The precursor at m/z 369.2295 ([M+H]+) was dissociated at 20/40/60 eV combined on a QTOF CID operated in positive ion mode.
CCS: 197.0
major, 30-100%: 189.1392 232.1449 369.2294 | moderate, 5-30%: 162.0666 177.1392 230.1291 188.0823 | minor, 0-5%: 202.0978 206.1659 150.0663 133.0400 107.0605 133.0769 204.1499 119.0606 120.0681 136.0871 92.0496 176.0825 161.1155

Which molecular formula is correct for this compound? C21H28N4O2. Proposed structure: CC1CCN(c2ccc(CNC(=O)NC(CO)c3ccccc3)cn2)CC1. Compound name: 1-(2-hydroxy-1-phenylethyl)-3-{[6-(4-methylpiperidin-1-yl)pyridin-3-yl]methyl}urea.
